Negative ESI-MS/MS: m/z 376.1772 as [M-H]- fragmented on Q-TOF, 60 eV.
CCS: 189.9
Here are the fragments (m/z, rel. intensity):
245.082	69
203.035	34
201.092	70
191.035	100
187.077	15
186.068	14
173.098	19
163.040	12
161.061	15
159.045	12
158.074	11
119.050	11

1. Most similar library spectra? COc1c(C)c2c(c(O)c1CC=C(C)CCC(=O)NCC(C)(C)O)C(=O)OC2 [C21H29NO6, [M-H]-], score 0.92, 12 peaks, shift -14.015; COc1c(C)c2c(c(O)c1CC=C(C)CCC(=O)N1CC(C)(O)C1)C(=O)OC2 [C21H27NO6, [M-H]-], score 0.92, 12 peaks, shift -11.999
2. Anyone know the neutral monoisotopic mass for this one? 377.1838
3. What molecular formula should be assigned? C20H27NO6
4. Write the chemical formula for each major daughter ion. 245.082 C14H13O4-, 201.092 C13H13O2-, 191.035 C10H7O4-, 187.077 C12H11O2-, 186.068 C12H10O2-, 173.098 C12H13O-, 163.040 C9H7O3-, 161.061 C10H9O2-
5. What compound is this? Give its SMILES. COc1c(C)c2c(c(O)c1CC=C(C)CCC(=O)NCC(C)O)C(=O)OC2
